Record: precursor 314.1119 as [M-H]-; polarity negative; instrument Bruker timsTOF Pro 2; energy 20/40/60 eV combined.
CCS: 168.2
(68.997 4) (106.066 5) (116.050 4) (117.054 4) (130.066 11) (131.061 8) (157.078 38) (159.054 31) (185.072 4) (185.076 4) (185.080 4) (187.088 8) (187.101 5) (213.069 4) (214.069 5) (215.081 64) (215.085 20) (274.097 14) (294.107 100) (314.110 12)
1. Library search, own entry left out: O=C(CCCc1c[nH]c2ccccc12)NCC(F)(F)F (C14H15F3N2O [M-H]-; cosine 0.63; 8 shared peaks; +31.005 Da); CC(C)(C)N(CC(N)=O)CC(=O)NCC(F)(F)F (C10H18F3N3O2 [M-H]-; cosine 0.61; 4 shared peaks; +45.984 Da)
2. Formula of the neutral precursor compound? C14H16F3N3O2
3. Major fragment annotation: 294.107 C14H14F2N3O2-, 274.097 C14H13FN3O2-, 215.085 C12H11N2O2-, 215.081 C10H10F3N2-, 187.088 C11H11N2O-, 159.054 C9H7N2O-, 131.061 C8H7N2-, 130.066 C9H8N-
4. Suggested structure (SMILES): C(N1CCC(Nc2cccc(C)c2C(N)=O)C1=O)C(F)(F)F
